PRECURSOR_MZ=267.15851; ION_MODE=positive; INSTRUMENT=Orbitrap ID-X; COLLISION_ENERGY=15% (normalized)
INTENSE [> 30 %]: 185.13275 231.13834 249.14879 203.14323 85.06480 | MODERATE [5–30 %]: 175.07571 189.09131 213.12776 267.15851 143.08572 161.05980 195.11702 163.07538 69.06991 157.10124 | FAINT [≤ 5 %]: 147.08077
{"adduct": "[M+H]+", "precursor_ion": "C15H23O4+", "fragments": "249.14879 C15H21O3+; 231.13834 C15H19O2+; 213.12776 C15H17O+; 203.14323 C14H19O+; 189.09131 C12H13O2+; 185.13275 C14H17+; 175.07571 C11H11O2+; 85.06480 C5H9O+", "neutral_losses": "H2O (water) to 249.14879, H4O2 (two waters) to 231.13834", "formula": "C15H22O4", "rdbe": "5", "class": "Prenol lipids / Terpene lactones", "smiles": "C=C1C(=O)OC2CC(C)=C(C(C)CCCO)C(O)C12", "name": "britannilactone", "reported_from": "Pentanema britannicum, Inula japonica"}
